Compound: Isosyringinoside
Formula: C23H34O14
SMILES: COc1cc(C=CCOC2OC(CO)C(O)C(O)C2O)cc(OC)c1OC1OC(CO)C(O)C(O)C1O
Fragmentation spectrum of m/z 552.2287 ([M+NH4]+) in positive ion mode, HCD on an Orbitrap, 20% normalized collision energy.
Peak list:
193.0862 100 C11H13O3+
161.0599 14 C10H9O2+
180.0870 2
